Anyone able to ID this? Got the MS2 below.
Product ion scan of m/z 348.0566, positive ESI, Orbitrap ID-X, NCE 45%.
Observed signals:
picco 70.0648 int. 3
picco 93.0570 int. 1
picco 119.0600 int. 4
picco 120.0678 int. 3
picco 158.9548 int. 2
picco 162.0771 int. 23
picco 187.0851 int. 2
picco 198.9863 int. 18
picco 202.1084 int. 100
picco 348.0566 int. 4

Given [M+H]+, one obtains M = 348.0566 - 1.0073 = 347.0493 Da.
Allowing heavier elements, C13H14BrN7 fits at -0.2 ppm (RDBE 10).
With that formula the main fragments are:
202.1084 C10H12N5+, loss of C3H3BrN2
198.9863 C7H8BrN2+, loss of C6H7N5
162.0771 C7H8N5+, loss of C6H7BrN2
120.0678 C7H8N2+, loss of C6H7BrN5
119.0600 C7H7N2+, loss of C6H8BrN5
Observed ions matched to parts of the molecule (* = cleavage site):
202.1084 *CC1CN(c2ncnc3c2cnn3C)C1
198.9863 *CC(C*)Cn1cc(Br)cn1
Correct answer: Cn1ncc2c(N3CC(Cn4cc(Br)cn4)C3)ncnc21 with formula C13H14BrN7
